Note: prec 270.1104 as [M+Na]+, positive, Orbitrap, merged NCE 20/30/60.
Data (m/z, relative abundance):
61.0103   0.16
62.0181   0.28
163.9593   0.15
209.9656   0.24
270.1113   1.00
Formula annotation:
C14H17NO3
What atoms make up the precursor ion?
C14H17NNaO3+
